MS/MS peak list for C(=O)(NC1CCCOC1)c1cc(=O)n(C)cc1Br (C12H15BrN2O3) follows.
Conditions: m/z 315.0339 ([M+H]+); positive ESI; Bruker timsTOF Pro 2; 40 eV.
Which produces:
109.053 14 C6H7NO+
152.059 15 C7H8N2O2+
155.945 13 C5H3BrN+
157.961 33 C5H5BrN+
185.956 71 C6H5BrNO+
187.971 97 C6H7BrNO+
213.951 100 C7H5BrNO2+
230.977 87 C7H8BrN2O2+
